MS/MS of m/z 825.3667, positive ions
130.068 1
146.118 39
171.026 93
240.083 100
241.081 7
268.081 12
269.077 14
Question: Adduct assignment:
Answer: [2M+H]+
Question: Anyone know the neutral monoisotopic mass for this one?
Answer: 412.1810
Question: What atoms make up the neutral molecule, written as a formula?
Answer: C20H26F2N2O5
Question: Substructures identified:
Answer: amide; alcohol; methoxy; benzene ring; piperidine; pyrrolidine
Question: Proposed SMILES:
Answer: C1(C(=O)N2CCC(O)(COC)CC2)CCCN1C(=O)c1ccccc1OC(F)F
Question: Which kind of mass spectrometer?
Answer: Bruker timsTOF Pro 2
Question: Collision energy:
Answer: 60 eV
Question: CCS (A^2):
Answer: 280.5
